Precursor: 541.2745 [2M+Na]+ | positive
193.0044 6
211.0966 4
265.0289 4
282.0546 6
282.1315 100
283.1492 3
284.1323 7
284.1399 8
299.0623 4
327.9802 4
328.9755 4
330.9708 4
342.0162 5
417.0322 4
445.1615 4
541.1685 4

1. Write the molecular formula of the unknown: C12H21NO5
2. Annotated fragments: 282.1315 C12H21NNaO5+, 211.0966 C11H15O4+
3. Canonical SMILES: N(C(=O)C(C)OCC1CCCCO1)C(C)C(=O)O
4. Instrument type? Bruker timsTOF Pro 2
5. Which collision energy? stepped 20/40/60 eV
6. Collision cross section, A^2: 218.1
